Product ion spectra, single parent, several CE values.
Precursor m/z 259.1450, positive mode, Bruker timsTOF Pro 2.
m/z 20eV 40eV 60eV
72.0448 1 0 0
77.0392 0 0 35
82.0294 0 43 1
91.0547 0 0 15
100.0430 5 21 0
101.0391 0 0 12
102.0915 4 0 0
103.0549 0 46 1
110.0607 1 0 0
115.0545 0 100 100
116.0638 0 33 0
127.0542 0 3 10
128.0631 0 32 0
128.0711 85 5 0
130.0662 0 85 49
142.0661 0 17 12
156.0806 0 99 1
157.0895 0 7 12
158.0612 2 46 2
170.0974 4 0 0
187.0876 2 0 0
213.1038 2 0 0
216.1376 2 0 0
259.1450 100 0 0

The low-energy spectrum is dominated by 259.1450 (C15H19N2O2+), the high-energy spectrum by 115.0545 (C9H7+).
1. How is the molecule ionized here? [M+H-NH3]+
2. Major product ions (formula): 158.0612 C10H8NO+, 142.0661 C10H8N+, 130.0662 C9H8N+, 128.0711 C6H10NO2+, 116.0638 C9H8+, 115.0545 C9H7+, 103.0549 C8H7+, 101.0391 C8H5+
3. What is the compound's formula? C15H21N3O2
4. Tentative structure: C(=O)(NC1Cc2ccccc2C1N)N1CC(OCC)C1
5. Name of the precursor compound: N-[(1R,2R)-1-amino-2,3-dihydro-1H-inden-2-yl]-3-ethoxyazetidine-1-carboxamide
